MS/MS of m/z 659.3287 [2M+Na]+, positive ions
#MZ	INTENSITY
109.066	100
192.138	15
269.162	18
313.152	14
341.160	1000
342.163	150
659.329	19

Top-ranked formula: C16H22N4O3
Compound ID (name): methyl 1-{1-[(5-ethylfuran-2-yl)methyl]piperidin-4-yl}-1H-1,2,3-triazole-4-carboxylate
Structure, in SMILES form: CCc1ccc(CN2CCC(n3cc(C(=O)OC)nn3)CC2)o1
Instrument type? Bruker timsTOF Pro 2
CE: stepped 20/40/60 eV
CCS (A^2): 280.7
